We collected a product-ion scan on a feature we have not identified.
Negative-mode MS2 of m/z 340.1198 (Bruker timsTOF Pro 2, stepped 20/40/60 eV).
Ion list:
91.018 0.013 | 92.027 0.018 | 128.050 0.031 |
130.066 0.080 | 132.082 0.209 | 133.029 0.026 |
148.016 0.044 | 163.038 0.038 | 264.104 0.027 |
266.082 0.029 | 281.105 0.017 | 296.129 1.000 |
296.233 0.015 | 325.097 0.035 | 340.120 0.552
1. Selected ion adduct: [M-H]-
2. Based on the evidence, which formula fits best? C19H19NO5
3. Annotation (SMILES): COc1cccc(C(=O)N2CCCc3c(C(=O)O)cccc32)c1OC
4. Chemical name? 1-(2,3-dimethoxybenzoyl)-1,2,3,4-tetrahydroquinoline-5-carboxylic acid
